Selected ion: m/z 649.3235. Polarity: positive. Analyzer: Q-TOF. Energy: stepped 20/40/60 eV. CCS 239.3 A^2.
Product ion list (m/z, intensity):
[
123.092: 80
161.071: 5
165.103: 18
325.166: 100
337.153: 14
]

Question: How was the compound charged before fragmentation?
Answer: [2M+H]+
Question: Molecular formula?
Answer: C18H20N4O2
Question: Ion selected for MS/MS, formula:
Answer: C36H41N8O4+
Question: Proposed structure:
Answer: Cc1n[nH]c(C)c1C(C)Cc1nc(-c2ccc3c(c2)CCO3)no1
